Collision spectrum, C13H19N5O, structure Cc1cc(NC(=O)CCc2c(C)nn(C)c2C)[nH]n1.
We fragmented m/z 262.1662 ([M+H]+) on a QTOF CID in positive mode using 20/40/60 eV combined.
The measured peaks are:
small (≤ 5 %): 111.092
medium (5–30 %): 165.103, 262.167, 98.072
large (> 30 %): 123.092
Ion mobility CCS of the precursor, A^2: 162.9
